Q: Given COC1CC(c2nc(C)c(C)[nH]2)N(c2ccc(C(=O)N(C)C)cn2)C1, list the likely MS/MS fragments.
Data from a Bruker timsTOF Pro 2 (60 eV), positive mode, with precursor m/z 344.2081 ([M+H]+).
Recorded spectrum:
+++ [>30%]: m/z 147.0919, 173.0705, 190.0979
++ [5-30%]: m/z 78.0345, 92.0504, 97.0763, 106.0295, 117.0453, 118.0532, 119.0613, 131.0602, 132.0675, 136.0401, 143.0627, 145.0764, 147.0545, 163.0508, 216.1167
+ [<5%]: m/z 95.0626, 121.0758
